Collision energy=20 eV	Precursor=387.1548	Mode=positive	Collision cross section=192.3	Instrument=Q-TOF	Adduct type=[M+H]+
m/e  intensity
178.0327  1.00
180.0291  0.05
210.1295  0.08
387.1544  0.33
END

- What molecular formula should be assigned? C21H23FN2O2S
- Formula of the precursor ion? C21H24FN2O2S+
- SMILES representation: Cc1oc(-c2cccs2)nc1CN(Cc1ccc(F)cc1)C1CCOCC1
